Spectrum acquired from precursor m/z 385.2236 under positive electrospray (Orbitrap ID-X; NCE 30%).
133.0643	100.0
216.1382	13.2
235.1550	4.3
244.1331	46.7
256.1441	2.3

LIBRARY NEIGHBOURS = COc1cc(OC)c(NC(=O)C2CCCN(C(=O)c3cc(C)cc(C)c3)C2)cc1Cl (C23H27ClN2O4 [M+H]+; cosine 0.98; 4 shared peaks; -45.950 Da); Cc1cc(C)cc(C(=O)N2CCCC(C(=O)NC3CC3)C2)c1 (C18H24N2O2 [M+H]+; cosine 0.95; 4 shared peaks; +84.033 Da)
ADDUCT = [M+H]+
NEUTRAL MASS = 384.2161
FORMULA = C21H28N4O3
FRAGMENTS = 244.1331 C15H18NO2+; 235.1550 C12H19N4O+; 216.1382 C14H18NO+; 133.0643 C9H9O+
GROUPS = amide, methoxy, benzene ring, piperidine, pyrazole
SMILES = COCCn1ccc(NC(=O)C2CCCN(C(=O)c3cc(C)cc(C)c3)C2)n1
